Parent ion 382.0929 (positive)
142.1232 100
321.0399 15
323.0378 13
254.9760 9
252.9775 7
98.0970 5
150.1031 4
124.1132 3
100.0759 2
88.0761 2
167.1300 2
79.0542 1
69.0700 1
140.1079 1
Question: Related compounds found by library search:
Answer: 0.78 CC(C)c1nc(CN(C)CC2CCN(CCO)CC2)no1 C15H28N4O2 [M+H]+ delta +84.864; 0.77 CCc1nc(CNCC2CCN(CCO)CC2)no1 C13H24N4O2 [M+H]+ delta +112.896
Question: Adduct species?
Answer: [M+H]+
Question: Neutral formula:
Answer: C17H21BrFN3O
Question: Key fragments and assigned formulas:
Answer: 321.0399 C15H15BrFN2+; 252.9775 C10H7BrFN2+; 142.1232 C8H16NO+
Question: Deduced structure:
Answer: OCCN1CCC(CNc2ccc3cc(Br)c(F)cc3n2)CC1
Question: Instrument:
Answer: Bruker timsTOF Pro 2
Question: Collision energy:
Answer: 40 eV
Question: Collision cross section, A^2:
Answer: 179.6
